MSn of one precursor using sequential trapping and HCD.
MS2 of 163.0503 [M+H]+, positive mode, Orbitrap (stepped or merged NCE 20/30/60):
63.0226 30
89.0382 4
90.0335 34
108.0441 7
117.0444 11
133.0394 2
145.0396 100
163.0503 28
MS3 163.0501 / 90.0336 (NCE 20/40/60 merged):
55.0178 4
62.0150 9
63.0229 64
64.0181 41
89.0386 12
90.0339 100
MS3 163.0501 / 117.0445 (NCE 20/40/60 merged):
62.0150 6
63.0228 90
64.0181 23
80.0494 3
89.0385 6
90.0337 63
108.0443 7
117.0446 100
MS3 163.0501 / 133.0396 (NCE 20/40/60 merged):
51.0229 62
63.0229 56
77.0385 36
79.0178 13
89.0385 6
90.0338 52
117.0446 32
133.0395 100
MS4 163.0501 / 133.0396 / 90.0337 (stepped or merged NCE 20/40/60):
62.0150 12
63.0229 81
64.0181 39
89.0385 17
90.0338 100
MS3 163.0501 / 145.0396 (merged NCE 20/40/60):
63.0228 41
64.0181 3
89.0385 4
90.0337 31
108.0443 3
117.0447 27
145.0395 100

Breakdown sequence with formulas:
C8H7N2O2+, minus CH2O2 gives C7H5N2+
C8H7N2O2+, minus CH2O gives C7H5N2O+, minus CHNO gives C6H4N+
C8H7N2O2+, minus H2O gives C8H5N2O+
Proposed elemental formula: C8H6N2O2
Inferred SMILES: O=C(O)c1ccc2cccnn12
